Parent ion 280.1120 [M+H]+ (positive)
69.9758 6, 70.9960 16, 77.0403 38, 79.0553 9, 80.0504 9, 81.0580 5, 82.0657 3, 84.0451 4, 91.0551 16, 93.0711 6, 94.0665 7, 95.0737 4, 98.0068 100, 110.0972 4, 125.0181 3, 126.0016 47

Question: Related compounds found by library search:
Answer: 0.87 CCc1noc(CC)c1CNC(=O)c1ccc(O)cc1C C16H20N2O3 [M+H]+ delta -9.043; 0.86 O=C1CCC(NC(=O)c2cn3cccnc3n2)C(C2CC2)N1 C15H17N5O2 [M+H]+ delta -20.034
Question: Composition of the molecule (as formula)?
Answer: C13H17N3O2S
Question: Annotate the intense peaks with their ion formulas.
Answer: 126.0016 C5H4NOS+, 98.0068 C4H4NS+, 94.0665 C6H8N+, 93.0711 C7H9+, 91.0551 C7H7+, 81.0580 C5H7N+, 80.0504 C5H6N+, 79.0553 C6H7+
Question: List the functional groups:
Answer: amide; lactam
Question: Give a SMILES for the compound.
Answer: Cc1cc(C(=O)NC2CCC(=O)NC2C2CC2)ns1
Question: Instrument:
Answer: Bruker timsTOF Pro 2
Question: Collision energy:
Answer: 60 eV
Question: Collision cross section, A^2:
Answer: 168.9
